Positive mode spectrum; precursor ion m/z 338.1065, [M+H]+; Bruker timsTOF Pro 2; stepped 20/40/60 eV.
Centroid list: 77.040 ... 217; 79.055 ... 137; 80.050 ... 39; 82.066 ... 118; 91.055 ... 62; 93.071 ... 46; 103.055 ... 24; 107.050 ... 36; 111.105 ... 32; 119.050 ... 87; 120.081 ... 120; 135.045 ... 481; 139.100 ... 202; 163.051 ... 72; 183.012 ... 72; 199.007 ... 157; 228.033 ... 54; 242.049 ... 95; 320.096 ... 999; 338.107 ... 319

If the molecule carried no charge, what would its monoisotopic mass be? 337.0984
Calculated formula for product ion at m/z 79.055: C6H7+
Losses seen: H2O (water) to 320.096
Signature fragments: 77.040 = phenyl
Which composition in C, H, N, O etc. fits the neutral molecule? C16H19NO5S
From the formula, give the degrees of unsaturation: 8
Molecular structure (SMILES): Cc1ccc(S(=O)(=O)N2CC3C4CCC(O4)C3C2)cc1C(=O)O
State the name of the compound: 2-methyl-5-{10-oxa-4-azatricyclo[5.2.1.0,2,6]decane-4-sulfonyl}benzoic acid
